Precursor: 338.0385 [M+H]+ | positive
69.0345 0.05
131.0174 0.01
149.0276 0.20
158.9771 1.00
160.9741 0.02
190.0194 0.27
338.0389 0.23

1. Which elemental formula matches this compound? C13H17Cl2NO3S
2. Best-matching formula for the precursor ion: C13H18Cl2NO3S+
3. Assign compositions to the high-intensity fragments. 190.0194 C8H10Cl2N+, 158.9771 C7H5Cl2+, 149.0276 C5H9O3S+, 69.0345 C4H5O+
4. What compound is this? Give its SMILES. CC(CS(C)(=O)=O)C(=O)N(C)Cc1cccc(Cl)c1Cl
5. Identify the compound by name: N-[(2,3-dichlorophenyl)methyl]-3-methanesulfonyl-N,2-dimethylpropanamide
6. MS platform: Bruker timsTOF Pro 2
7. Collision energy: 20 eV
8. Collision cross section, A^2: 169.9
